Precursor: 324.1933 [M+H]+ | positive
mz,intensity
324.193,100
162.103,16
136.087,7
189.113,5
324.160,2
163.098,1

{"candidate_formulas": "C17H21N7 (+0.6 ppm), C15H30ClNO4 (-1.0 ppm), C9H25N9O2S (+2.6 ppm), C14H22FN7O (-3.0 ppm), C16H25N3O4 (+4.7 ppm); 12 CHNOPSFCl formulas within 5 ppm", "formula": "C17H21N7", "fragments": "189.113 C10H13N4+; 162.103 C9H12N3+; 136.087 C7H10N3+", "groups": "piperazine, pyrazole, pyrimidine", "smiles": "Cc1cc(N2CCN(c3ncncc3C)CC2)n2nc(C)cc2n1", "instrument": "Orbitrap ID-X", "collision_energy": "NCE 20"}
